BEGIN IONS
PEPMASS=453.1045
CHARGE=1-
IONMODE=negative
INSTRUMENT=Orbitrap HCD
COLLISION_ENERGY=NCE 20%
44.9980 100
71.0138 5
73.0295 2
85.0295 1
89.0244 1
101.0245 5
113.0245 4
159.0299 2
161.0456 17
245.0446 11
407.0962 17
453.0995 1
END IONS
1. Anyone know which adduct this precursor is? [M+HCOO]-
2. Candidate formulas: C19H20O10 (+1.6 ppm), C13H13FN10O5 (+2.1 ppm), C19H22FN2O3PS (-2.4 ppm), C11H23F2N4O6PS (+4.7 ppm); 109 CHNOPSFCl formulas within 5 ppm
3. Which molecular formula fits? C19H20O10
4. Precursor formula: C20H21O12-
5. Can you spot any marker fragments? 113.0245 = hexuronic-acid or hexose ring fragment
6. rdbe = 10
7. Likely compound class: 1-benzopyrans
8. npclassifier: Polyketides; Chromanes
9. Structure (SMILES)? C1(CO)OC(OCc2cc(=O)c3c(OC)c4ccoc4cc3o2)C(O)C(O)C1O
10. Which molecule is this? Khelloside
